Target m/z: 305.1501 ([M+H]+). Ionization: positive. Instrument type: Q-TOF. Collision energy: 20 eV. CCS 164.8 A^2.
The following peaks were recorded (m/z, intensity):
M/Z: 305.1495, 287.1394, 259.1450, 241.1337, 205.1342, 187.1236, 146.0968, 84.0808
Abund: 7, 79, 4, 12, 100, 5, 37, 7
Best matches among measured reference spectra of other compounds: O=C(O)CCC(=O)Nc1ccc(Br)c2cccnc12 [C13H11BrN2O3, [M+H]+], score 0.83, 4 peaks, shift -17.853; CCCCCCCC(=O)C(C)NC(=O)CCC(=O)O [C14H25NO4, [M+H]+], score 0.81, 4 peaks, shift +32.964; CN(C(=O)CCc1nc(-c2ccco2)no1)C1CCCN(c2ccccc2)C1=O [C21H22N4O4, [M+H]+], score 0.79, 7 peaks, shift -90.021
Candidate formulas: C16H20N2O4 (+1.7 ppm), C14H22F2N2OS (+2.4 ppm), C14H25O5P (-3.7 ppm), C15H25ClO4 (-4.3 ppm), C14H17FN6O (-6.5 ppm); 29 CHNOPSFCl formulas within 10 ppm
Top-ranked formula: C16H20N2O4
Determine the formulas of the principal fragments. 287.1394 C16H19N2O3+; 205.1342 C12H17N2O+; 146.0968 C10H12N+
Molecular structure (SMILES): CN(C(=O)CCC(=O)O)C1CCCN(c2ccccc2)C1=O
